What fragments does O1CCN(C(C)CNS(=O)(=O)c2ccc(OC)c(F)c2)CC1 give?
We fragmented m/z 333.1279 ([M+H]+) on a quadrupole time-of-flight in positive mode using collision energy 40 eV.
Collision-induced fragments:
strong (>30%): 125.0402 [C7H6FO+] 128.1075 [C7H14NO+] 141.0351 189.0025 [C7H6FO3S+]
medium (5-30%): 77.0389 [C6H5+] 84.0811 [C5H10N+] 86.0603 [C4H8NO+] 88.0757 [C4H10NO+] 95.0292 [C6H4F+] 97.0453 [C6H6F+] 110.0161 [C6H3FO+] 114.0916 [C6H12NO+] 153.0464 190.9996
weak (<5%): 98.0968 [C6H12N+] 333.1271 [C14H22FN2O4S+]
Ion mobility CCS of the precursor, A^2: 173.1
